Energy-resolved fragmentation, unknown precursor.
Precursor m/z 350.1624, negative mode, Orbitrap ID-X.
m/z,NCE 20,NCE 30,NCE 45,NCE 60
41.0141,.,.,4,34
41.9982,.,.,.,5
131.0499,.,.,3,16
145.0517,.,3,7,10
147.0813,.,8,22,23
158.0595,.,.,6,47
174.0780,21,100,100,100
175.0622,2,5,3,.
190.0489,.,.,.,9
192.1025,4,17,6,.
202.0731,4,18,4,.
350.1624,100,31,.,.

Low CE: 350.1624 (C19H20N5O2-) most intense. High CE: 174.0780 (C8H8N5-) most intense.
- Adduct: [M-H]-
- Which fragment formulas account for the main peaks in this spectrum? 202.0731 C9H8N5O-, 192.1025 C11H14NO2-, 174.0780 C8H8N5-, 158.0595 C8H6N4-, 147.0813 C10H11O-, 131.0499 C9H7O-
- Deduce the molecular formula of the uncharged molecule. C19H21N5O2
- In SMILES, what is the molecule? CC(O)(CCc1ccccc1)C(=O)NCc1nc(-c2ccccn2)n[nH]1
